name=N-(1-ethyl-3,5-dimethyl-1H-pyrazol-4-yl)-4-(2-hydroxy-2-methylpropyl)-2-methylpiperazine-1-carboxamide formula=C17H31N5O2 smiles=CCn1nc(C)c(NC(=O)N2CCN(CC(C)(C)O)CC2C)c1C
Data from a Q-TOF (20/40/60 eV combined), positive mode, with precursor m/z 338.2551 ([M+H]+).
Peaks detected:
strong (>30%): 173.1659 [C9H21N2O+] 155.1553 [C9H19N2+]
medium (5-30%): 166.0985 [C8H12N3O+] 140.1319 [C8H16N2+] 112.1129 [C7H14N+] 97.0778 [C5H9N2+]
weak (<5%): 138.0672 [C6H8N3O+]
CCS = 184.8
